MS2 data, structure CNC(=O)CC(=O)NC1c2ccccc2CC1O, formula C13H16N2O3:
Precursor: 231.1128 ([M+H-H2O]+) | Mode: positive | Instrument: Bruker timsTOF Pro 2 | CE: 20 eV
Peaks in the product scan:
133.0653:100 115.0545:50 231.1130:47 99.0556:31 132.0814:30 105.0697:4 158.0605:3
CCS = 149.8
